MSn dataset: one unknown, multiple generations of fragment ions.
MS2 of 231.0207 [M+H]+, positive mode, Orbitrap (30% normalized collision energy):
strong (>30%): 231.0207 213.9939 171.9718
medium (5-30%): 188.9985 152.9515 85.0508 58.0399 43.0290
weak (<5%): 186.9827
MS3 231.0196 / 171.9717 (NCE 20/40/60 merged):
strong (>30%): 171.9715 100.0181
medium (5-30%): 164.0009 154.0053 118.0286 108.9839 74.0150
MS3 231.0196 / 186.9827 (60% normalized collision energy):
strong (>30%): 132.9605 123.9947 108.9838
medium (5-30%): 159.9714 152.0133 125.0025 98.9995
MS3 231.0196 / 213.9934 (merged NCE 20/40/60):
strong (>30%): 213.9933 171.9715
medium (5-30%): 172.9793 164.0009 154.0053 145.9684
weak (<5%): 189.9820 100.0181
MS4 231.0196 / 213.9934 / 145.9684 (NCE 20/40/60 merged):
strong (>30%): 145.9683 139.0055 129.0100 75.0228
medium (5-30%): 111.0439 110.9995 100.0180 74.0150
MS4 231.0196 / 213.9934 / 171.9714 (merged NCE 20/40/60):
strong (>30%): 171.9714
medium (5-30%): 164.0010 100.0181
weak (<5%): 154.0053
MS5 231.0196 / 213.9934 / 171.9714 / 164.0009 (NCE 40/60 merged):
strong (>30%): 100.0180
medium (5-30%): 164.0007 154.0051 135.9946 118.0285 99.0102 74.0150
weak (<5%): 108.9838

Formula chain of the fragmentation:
C8H9Cl2N4+, minus CH5N3 gives C7H4Cl2N+
C8H9Cl2N4+, minus CH4N2 gives C7H5Cl2N2+
C8H9Cl2N4+, minus H3N gives C8H6Cl2N3+, minus C2H2N3 gives C6H4Cl2+
C8H9Cl2N4+, minus H3N gives C8H6Cl2N3+, minus CH2N2 gives C7H4Cl2N+
- Based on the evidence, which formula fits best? C8H8Cl2N4
- Which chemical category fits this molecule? Benzene and substituted derivatives / Halobenzenes
- Substance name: guanabenz
- Give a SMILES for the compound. N(N=Cc1c(Cl)cccc1Cl)=C(N)N
